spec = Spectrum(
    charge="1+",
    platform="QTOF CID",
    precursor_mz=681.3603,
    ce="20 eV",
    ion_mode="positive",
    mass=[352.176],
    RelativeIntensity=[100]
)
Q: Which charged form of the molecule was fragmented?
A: [2M+Na]+
Q: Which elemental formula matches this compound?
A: C17H23N5O2
Q: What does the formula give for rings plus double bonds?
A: 9
